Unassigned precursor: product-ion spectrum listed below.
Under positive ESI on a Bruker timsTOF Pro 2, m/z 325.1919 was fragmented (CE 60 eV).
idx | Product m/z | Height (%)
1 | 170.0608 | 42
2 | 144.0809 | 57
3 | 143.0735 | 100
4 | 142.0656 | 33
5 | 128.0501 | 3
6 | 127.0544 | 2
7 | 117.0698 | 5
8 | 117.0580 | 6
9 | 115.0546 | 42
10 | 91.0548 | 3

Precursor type [M+H]+; M(neutral) = 325.1919 - 1.0073 = 324.1846 Da.
Within 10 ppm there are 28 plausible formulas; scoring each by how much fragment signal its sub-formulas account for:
C13H24N8S +0.5 ppm, 86%
C20H24N2O2 +2.6 ppm, 100%
C15H25ClN6 +5.2 ppm, 87%
Formula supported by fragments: C20H24N2O2, +2.6 ppm, RDBE 10.
Formulas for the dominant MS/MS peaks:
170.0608 C11H8NO+, loss of C9H17NO
144.0809 C10H10N+, loss of C10H15NO2
143.0735 C10H9N+, loss of C10H16NO2
142.0656 C10H8N+, loss of C10H17NO2
117.0580 C8H7N+, loss of C12H18NO2
Compound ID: 1-[3-(oxan-4-yl)pyrrolidin-1-yl]-2-(quinolin-3-yl)ethan-1-one; molecular formula C20H24N2O2; SMILES C1(C2CCOCC2)CCN(C(=O)Cc2cnc3ccccc3c2)C1
